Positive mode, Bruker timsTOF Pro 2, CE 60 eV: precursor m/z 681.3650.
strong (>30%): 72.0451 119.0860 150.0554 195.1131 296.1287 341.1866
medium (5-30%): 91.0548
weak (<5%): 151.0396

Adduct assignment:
[2M+H]+
Monoisotopic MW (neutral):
340.1787
Provide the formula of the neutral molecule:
C20H24N2O3
Fragment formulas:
296.1287 C18H18NO3+, 195.1131 C10H15N2O2+, 119.0860 C9H11+
Proposed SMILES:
C(C)(C)(C(=O)Nc1ccc(C(=O)N(C)C)cc1OC)c1ccccc1
